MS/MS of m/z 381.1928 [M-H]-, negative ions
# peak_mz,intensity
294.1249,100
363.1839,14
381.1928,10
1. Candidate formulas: C21H26N4O3 (-1.1 ppm), C16H32FN2O5P (-8.4 ppm), C24H30O2S (+9.0 ppm); 61 CHNOPSFCl formulas within 10 ppm
2. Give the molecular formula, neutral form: C21H26N4O3
3. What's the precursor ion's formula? C21H25N4O3-
4. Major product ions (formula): 363.1839 C21H23N4O2-; 294.1249 C17H16N3O2-
5. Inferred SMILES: CN(C)C(=O)CC1(O)CCCN(C(=O)Nc2ccnc(-c3ccccc3)c2)C1
6. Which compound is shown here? 3-[(dimethylcarbamoyl)methyl]-3-hydroxy-N-(2-phenylpyridin-4-yl)piperidine-1-carboxamide
7. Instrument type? Bruker timsTOF Pro 2
8. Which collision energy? 20 eV
9. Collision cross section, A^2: 194.7
